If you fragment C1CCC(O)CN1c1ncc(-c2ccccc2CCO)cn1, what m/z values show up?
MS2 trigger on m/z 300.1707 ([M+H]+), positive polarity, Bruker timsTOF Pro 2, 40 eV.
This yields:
s 30-100%: [254.129 [C15H16N3O+],282.160 [C17H20N3O+],250.135 [C16H16N3+]]
m 5-30%: [236.119 [C15H14N3+],222.103 [C14H12N3+],228.114 [C13H14N3O+],129.071,209.108 [C14H13N2+],210.105 [C13H12N3+],264.150 [C17H18N3+],237.139 [C16H17N2+],156.081]
